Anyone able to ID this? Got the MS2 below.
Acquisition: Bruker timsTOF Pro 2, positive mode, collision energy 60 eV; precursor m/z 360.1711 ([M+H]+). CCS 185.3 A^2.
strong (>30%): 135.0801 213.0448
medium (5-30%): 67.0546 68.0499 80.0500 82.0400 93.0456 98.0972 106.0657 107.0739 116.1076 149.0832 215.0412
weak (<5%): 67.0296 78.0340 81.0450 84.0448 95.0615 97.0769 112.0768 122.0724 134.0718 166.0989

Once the [M+H]+ adduct is accounted for, M = 360.1711 - 1.0073 = 359.1638 Da.
Accurate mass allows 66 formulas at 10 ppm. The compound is C14H25N5O4S (+3.1 ppm, 5 rings plus double bonds).
MS2 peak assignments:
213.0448 C7H9N4O2S+, loss of C7H17NO2
149.0832 C7H9N4+, loss of C7H17NO4S
116.1076 C6H14NO+, loss of C8H12N4O3S
98.0972 C6H12N+, loss of C8H14N4O4S
93.0456 C5H5N2+, loss of C9H21N3O4S
80.0500 C5H6N+, loss of C9H20N4O4S
68.0499 C4H6N+, loss of C10H20N4O4S
Give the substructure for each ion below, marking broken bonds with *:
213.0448 *Cc1nc2n(n1)CCCC2NS(*)(=O)=O
149.0832 *Cc1nc2n(n1)CCCC2N*
116.1076 *N1CC(C)OC(C)C1
Assigned: N-[2-(methoxymethyl)-5H,6H,7H,8H-[1,2,4]triazolo[1,5-a]pyridin-8-yl]-2,6-dimethylmorpholine-4-sulfonamide / C14H25N5O4S / COCc1nc2n(n1)CCCC2NS(=O)(=O)N1CC(C)OC(C)C1
